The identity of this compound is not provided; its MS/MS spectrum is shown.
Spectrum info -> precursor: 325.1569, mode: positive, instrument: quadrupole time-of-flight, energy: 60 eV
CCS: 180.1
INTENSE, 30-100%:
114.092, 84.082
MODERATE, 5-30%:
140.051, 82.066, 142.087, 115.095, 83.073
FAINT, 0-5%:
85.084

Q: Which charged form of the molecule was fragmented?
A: [M+H]+
Q: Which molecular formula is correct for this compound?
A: C16H21FN2O4
Q: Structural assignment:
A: c1cc(OC)c(F)cc1NC(=O)CCN1CCCC1C(=O)OC
Q: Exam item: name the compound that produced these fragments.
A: methyl 1-{2-[(3-fluoro-4-methoxyphenyl)carbamoyl]ethyl}pyrrolidine-2-carboxylate
